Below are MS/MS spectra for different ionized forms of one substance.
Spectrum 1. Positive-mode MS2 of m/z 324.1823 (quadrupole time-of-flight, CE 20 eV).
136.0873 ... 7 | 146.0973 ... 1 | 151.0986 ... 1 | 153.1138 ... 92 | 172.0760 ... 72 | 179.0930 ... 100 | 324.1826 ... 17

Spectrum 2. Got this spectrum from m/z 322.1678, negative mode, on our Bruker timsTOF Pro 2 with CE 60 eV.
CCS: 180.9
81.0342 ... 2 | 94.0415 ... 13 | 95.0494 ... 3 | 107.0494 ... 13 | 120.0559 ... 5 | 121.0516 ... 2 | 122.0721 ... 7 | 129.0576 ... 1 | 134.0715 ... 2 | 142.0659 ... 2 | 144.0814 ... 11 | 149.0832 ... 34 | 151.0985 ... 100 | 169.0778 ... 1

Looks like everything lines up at 323.1750 from 324.1823 as [M+H]+; 323.1751 from 322.1678 as [M-H]- neutral.
Formula: C18H21N5O
Fragments: from the [M+H]+ precursor, 179.0930 C8H11N4O+; 172.0760 C11H10NO+; 153.1138 C7H13N4+; 136.0873 C7H10N3+
Smiles: Cc1ccc2[nH]c(C(=O)N3CCC(c4nnc[nH]4)CC3)cc2c1C
